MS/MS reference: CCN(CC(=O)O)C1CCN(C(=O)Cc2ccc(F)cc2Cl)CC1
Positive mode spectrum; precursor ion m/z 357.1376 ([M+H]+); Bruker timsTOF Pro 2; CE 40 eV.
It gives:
mass       Abund      ion
84.081     999        C5H10N+
116.072    31         C5H10NO2+
143.006    839        C7H5ClF+
200.029    70
226.043    27         C11H10ClFNO+
254.075    270        C13H14ClFNO+
Ion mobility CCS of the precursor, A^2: 176.5
